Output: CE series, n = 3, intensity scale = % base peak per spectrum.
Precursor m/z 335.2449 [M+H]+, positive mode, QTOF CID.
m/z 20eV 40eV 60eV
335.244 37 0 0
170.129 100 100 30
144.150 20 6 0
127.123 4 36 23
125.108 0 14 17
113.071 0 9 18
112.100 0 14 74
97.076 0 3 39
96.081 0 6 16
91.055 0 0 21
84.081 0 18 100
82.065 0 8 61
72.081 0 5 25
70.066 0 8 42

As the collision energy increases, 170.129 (C8H16N3O+) gives way to 84.081 (C5H10N+) as the dominant ion.
{"fragments": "170.129 C8H16N3O+; 144.150 C7H18N3+; 127.123 C7H15N2+; 125.108 C7H13N2+; 113.071 C5H9N2O+; 112.100 C6H12N2+; 97.076 C5H9N2+; 96.081 C6H10N+", "formula": "C18H30N4O2", "smiles": "Cc1cccc(OCC(C)NC(=O)NCC2CN(C)CCN2C)c1"}
